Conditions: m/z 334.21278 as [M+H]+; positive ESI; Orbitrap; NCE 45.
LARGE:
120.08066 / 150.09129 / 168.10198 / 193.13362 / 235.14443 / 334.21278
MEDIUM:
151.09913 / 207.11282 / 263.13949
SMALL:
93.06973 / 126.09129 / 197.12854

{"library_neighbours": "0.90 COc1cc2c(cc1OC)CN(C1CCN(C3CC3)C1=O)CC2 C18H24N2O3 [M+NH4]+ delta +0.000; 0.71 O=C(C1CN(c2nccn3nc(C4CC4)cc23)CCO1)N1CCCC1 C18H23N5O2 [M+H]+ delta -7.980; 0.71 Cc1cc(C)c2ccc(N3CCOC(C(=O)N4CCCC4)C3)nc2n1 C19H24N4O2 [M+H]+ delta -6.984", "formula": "C18H27N3O3", "precursor_ion": "C18H28N3O3+", "fragments": "263.13949 C14H19N2O3+, 235.14443 C13H19N2O2+, 207.11282 C11H15N2O2+, 193.13362 C11H17N2O+, 168.10198 C9H14NO2+, 151.09913 C9H13NO+, 150.09129 C9H12NO+, 120.08066 C8H10N+", "smiles": "C1CN(Cc2ncc(C)c(OC)c2C)CC(C(=O)N2CCCC2)O1"}
